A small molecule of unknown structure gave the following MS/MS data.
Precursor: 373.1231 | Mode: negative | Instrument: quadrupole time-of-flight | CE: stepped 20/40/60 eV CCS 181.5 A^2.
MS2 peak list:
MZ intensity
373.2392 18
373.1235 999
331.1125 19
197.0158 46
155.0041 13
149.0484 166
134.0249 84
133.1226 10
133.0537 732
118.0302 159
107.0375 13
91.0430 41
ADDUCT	[M-H]-
NEUTRAL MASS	374.1300
FORMULA	C19H22N2O4S
SMILES	COc1ccc(C2CCN(S(=O)(=O)c3ccc(NC(C)=O)cc3)C2)cc1
